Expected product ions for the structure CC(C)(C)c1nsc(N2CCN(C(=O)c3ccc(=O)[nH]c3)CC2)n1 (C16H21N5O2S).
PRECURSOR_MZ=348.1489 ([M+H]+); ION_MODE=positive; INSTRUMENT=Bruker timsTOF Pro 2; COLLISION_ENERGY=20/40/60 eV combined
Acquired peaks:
348.149:100[C16H22N5O2S+] 122.024:77[C6H4NO2+] 227.133:66[C10H19N4S+] 94.029:13[C5H4NO+] 191.082:9[C10H11N2O2+] 127.033:3[C5H7N2S+] 184.091:2[C8H14N3S+].
Collision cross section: 188.1
